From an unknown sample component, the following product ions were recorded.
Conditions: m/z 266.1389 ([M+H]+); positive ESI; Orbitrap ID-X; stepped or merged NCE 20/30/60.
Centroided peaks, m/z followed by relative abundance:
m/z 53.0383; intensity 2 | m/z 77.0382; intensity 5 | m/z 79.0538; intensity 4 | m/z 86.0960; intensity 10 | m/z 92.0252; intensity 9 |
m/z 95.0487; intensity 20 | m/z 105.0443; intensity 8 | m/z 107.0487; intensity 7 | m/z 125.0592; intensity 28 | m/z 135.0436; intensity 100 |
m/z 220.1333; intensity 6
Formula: C14H19NO4
Smiles: COc1cccc(C(=O)NC(CC(C)C)C(=O)O)c1
Name: N-(3-methoxybenzoyl)leucine
